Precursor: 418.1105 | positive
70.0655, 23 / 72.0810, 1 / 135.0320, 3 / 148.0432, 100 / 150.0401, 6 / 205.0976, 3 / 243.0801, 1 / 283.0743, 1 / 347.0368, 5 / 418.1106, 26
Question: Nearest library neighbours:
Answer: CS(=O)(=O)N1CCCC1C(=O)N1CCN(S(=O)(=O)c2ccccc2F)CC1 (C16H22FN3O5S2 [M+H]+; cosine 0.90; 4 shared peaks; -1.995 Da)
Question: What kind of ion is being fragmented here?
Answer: [M+H]+
Question: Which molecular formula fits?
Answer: C16H23N3O6S2
Question: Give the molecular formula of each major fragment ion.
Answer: 347.0368 C12H15N2O6S2+, 148.0432 C5H10NO2S+, 70.0655 C4H8N+
Question: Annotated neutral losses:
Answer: C4H9N (pyrrolidine) to 347.0368
Question: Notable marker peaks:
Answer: 70.0655 = pyrrolinium (proline/pyrrolidine immonium)
Question: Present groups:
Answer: amide, phenol, sulfonamide, benzene ring, pyrrolidine
Question: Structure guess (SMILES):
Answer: CS(=O)(=O)N1CCCC1C(=O)Nc1cc(S(=O)(=O)N2CCCC2)ccc1O
Question: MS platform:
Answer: Bruker timsTOF Pro 2
Question: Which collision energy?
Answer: stepped 20/40/60 eV
Question: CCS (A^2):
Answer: 187.7
